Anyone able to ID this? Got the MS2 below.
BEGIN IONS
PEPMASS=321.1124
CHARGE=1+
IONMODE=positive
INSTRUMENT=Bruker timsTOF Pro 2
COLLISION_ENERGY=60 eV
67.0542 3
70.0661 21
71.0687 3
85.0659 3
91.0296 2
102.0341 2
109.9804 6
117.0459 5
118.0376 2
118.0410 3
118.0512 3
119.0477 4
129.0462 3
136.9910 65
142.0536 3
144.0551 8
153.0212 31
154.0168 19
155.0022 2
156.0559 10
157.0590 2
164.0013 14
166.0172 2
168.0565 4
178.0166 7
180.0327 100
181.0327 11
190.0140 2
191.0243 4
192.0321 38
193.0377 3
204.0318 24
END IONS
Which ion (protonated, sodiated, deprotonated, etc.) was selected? [M+H]+. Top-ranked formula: C15H17ClN4O2. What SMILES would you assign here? N#Cc1cnc(NC2CCN(C3CCOCC3)C2=O)c(Cl)c1. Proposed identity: 5-chloro-6-{[1-(oxan-4-yl)-2-oxopyrrolidin-3-yl]amino}pyridine-3-carbonitrile.
